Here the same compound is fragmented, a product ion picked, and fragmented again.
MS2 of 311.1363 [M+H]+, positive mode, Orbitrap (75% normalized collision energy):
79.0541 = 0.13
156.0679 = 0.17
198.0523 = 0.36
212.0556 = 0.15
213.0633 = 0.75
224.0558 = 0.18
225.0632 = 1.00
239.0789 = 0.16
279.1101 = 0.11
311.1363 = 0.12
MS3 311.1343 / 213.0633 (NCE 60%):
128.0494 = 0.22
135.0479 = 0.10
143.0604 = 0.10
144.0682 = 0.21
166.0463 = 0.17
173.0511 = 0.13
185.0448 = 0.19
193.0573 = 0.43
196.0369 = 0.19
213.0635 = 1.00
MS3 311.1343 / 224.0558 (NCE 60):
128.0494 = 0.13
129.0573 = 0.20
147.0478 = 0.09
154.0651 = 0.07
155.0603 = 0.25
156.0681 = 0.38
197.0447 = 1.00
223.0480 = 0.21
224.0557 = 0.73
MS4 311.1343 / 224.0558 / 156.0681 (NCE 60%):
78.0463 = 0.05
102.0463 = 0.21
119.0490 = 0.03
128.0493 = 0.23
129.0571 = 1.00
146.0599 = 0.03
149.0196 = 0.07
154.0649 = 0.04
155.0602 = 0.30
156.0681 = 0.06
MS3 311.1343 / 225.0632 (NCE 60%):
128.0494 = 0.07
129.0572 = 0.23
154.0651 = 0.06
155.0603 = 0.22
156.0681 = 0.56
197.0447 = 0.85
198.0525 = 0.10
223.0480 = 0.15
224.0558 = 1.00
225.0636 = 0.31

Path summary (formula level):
C16H18F3N2O+, minus C6H10O gives C10H8F3N2+
C16H18F3N2O+, minus C5H11O gives C11H7F3N2+
C16H18F3N2O+, minus C5H10O gives C11H8F3N2+
Q: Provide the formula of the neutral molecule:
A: C16H17F3N2O
Q: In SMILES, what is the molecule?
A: OCC1CCCN(c2ccnc3cc(C(F)(F)F)ccc23)C1
